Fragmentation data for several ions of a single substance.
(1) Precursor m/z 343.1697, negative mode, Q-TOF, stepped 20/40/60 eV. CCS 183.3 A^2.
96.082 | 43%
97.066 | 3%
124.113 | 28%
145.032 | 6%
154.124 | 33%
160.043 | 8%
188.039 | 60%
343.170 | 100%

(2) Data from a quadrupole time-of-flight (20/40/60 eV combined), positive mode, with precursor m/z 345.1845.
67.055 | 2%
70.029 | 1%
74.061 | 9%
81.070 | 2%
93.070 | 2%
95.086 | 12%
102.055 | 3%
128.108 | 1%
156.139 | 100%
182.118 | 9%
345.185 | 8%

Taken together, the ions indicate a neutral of 344.1770 from 343.1697 as [M-H]-, 344.1772 from 345.1845 as [M+H]+.
{"formula": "C16H28N2O4S", "fragments": "from the [M-H]- precursor, 188.039 C7H10NO3S-, 160.043 C6H10NO2S-, 154.124 C9H16NO-, 124.113 C8H14N-, 96.082 C6H10N-", "smiles": "O=C(NCC1CCS(=O)(=O)CC1)N1CCOCC(C2CCC2)C1"}
